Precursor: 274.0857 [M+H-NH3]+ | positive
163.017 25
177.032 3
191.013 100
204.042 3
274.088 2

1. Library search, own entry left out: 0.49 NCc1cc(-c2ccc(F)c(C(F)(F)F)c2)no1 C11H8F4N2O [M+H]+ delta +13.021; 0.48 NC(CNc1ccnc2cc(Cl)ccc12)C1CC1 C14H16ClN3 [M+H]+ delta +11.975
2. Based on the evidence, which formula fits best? C13H14F4N2O
3. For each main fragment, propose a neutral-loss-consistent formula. 204.042 C9H6F4N+, 191.013 C8H3F4O+
4. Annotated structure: NCC1CCCN1C(=O)c1cccc(C(F)(F)F)c1F
5. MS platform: Bruker timsTOF Pro 2
6. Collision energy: 40 eV
